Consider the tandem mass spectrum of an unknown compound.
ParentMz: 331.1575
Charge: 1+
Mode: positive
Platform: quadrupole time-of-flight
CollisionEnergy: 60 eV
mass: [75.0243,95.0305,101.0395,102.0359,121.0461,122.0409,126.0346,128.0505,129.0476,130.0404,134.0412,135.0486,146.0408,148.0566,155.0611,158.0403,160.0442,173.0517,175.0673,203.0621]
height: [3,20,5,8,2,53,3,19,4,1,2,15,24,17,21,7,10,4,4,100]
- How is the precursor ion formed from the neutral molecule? [M+H]+
- What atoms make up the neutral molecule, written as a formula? C17H19FN4O2
- SMILES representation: Cc1cn(-c2ccccc2F)nc1C(=O)NC1CCC(C(N)=O)C1
